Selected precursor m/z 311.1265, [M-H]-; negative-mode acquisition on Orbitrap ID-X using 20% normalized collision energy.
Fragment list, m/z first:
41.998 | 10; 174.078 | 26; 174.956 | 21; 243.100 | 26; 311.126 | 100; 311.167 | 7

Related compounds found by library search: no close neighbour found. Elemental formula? C15H16N6O2. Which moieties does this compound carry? amide, furan, imidazole, pyrimidine. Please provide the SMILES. c1ccc(C(=O)NCCNc2cc(-n3ccnc3C)ncn2)o1.
